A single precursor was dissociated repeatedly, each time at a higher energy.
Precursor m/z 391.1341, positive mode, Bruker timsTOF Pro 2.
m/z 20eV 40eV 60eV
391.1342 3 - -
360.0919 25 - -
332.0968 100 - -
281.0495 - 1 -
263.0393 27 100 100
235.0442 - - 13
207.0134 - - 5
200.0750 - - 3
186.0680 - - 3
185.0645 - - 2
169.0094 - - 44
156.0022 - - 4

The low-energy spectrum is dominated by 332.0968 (C17H16ClFN3O+), the high-energy spectrum by 263.0393 (C13H9ClFN2O+).
What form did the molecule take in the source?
[M+H]+
Label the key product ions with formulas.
360.0919 C18H16ClFN3O2+, 332.0968 C17H16ClFN3O+, 263.0393 C13H9ClFN2O+, 235.0442 C12H9ClFN2+
What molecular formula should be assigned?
C19H20ClFN4O2
Give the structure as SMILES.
CNC(=O)C1CCCN1C(=O)c1nn(-c2ccc(Cl)cc2F)c2c1CCC2
